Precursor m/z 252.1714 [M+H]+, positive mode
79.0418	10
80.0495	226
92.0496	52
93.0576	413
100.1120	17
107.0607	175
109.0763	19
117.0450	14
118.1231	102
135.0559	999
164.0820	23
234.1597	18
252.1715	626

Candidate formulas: C10H22FN3O3 (-1.6 ppm), C13H21N3O2 (+3.0 ppm), C11H26NO3P (-3.6 ppm), C12H26ClNO2 (-4.3 ppm), C8H22ClN7 (+6.4 ppm). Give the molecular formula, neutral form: C13H21N3O2. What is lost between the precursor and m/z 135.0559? C6H15NO. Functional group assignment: alcohol, urea, pyridine. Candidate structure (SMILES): CC(C)(C)C(O)CNC(=O)NCc1ccncc1. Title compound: 3-(2-hydroxy-3,3-dimethylbutyl)-1-[(pyridin-4-yl)methyl]urea. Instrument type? Bruker timsTOF Pro 2. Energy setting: stepped 20/40/60 eV. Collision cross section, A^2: 169.1.
